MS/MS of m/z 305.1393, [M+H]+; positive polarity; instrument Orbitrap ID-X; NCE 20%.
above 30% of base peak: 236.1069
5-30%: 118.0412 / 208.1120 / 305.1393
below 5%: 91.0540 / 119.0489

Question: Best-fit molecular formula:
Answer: C18H16N4O
Question: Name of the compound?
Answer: 1-{4-[(1H-1,2,4-TRIAZOL-1-YL)METHYL]BENZOYL}-2,3-DIHYDRO-1H-INDOLE
Question: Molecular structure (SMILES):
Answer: O=C(c1ccc(Cn2cncn2)cc1)N1CCc2ccccc21
